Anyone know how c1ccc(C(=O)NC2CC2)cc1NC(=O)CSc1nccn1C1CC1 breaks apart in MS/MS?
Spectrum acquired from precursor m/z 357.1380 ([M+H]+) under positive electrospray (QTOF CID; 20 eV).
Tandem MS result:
141.049|3 C6H9N2S+;181.044|74 C8H9N2OS+;183.040|4;300.081|28 C15H14N3O2S+;302.080|2;339.127|2 C18H19N4OS+;357.139|100 C18H21N4O2S+
Ion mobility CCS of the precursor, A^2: 185.7
